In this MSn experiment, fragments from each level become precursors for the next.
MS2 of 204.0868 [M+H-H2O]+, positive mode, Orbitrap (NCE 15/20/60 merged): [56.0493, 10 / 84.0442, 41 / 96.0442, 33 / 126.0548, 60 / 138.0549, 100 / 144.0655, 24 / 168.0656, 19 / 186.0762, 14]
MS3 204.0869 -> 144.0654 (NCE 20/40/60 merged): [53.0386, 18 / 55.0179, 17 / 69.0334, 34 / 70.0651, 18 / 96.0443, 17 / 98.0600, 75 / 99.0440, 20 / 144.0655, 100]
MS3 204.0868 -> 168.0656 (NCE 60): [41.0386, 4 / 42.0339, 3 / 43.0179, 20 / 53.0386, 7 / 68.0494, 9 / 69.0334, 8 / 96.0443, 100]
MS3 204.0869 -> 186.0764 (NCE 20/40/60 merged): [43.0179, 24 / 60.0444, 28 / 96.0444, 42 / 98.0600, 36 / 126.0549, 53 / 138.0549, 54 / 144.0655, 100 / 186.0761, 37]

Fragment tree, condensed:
C8H14NO5+ -(C2H4O2)-> C6H10NO3+
C8H14NO5+ -(H4O2)-> C8H10NO3+
C8H14NO5+ -(H2O)-> C8H12NO4+
Formula: C8H15NO6
Smiles: CC(=O)NC1C(O)OC(CO)C(O)C1O
Reported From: Homo sapiens, Escherichia coli, Caenorhabditis elegans
